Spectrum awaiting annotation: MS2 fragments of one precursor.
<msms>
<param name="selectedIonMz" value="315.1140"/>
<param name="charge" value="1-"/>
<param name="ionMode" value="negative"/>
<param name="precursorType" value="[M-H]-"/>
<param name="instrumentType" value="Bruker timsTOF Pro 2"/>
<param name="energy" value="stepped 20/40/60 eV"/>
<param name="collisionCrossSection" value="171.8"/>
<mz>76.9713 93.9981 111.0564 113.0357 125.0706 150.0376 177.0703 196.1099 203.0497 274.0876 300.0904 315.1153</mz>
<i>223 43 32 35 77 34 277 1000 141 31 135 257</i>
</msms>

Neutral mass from [M-H]-: 315.1140 + 1.0073 = 316.1213 Da.
Mass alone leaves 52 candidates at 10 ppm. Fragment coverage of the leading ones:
C11H18FN6O2P 0.0 ppm, 89%
C10H14F2N8O2 +1.6 ppm, 89%
C12H20N4O4S +2.4 ppm, 94%
C10H25N2O5PS -2.9 ppm, 92%
Selected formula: C12H20N4O4S (error +2.4 ppm, RDBE 5).
My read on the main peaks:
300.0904 C11H16N4O4S-, loss of a methyl radical (CH3)
274.0876 C10H16N3O4S-, loss of acetonitrile (C2H3N)
203.0497 C7H11N2O3S-, loss of C5H8N2O
196.1099 C9H14N3O2-, loss of C3H5NO2S
177.0703 C6H13N2O2S-, loss of C6H6N2O2
125.0706 C6H9N2O-, loss of C6H10N2O3S
111.0564 C5H7N2O-, loss of C7H12N2O3S
93.9981 CH4NO2S-, loss of C11H15N3O2
76.9713 CHO2S-, loss of C11H18N4O2
Spectrum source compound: O=S(C)(=O)N1CCCC1CNC(=O)Nc1c(C)noc1C, C12H20N4O4S.
